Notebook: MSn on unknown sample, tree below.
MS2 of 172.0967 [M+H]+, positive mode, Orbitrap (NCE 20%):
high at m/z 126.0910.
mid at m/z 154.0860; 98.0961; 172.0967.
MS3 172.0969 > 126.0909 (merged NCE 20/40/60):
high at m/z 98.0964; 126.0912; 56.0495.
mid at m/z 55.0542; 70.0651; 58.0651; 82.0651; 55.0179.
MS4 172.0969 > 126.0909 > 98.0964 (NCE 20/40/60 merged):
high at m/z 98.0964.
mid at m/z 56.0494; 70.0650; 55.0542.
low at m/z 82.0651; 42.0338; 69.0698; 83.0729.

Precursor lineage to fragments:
C8H14NO3+ -(CH2O2)-> C7H12NO+ -(CO)-> C6H12N+
FORMULA: C8H13NO3
NAME: 2-(2-oxopiperidin-1-yl)propanoic acid
SMILES: CC(C(=O)O)N1CCCCC1=O
